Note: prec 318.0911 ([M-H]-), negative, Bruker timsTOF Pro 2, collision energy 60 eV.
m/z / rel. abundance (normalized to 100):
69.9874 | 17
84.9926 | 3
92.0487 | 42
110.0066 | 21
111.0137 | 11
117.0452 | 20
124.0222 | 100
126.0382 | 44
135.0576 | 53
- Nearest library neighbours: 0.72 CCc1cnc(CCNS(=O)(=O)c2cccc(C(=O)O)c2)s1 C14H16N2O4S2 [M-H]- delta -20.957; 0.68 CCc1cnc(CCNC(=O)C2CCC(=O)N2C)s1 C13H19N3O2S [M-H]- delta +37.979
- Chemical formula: C15H17N3O3S
- Which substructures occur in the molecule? carboxylic acid; amide; pyridine; thiazole
- Please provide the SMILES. c1(CCNC(=O)c2ccc(C(=O)O)c(C)n2)ncc(CC)s1
- State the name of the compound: 6-{[2-(5-ethyl-1,3-thiazol-2-yl)ethyl]carbamoyl}-2-methylpyridine-3-carboxylic acid
